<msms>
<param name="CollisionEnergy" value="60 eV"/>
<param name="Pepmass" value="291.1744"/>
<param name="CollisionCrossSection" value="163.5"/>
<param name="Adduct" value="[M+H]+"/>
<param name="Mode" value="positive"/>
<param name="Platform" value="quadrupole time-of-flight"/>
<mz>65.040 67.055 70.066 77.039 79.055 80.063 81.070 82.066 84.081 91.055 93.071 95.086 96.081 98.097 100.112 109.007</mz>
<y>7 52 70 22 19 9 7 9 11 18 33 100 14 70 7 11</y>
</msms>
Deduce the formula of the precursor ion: C13H27N2O3S+
Formula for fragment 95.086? C7H11+
So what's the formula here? C13H26N2O3S
Give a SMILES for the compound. CC1(CO)CCCC1NS(=O)(=O)N1CCCCCC1
Name: N-[2-(hydroxymethyl)-2-methylcyclopentyl]azepane-1-sulfonamide
